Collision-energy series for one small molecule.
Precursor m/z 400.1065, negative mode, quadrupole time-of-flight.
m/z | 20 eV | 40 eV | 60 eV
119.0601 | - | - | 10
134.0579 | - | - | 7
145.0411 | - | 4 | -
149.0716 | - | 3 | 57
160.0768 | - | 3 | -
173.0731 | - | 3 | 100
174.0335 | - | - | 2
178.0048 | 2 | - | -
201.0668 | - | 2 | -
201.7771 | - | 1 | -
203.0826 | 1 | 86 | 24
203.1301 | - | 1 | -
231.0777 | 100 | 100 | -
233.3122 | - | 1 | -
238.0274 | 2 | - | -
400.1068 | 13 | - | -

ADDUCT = [M-H]-
FRAGMENTS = 231.0777 C12H11N2O3-, 203.0826 C11H11N2O2-, 149.0716 C8H9N2O-
FORMULA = C20H20ClN3O4
SMILES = COc1ccc(Cl)cc1N1CC(C(=O)Nc2cnc3c(c2)COCC3)CC1=O
NAME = 1-(5-chloro-2-methoxyphenyl)-5-oxo-N-{5H,7H,8H-pyrano[4,3-b]pyridin-3-yl}pyrrolidine-3-carboxamide
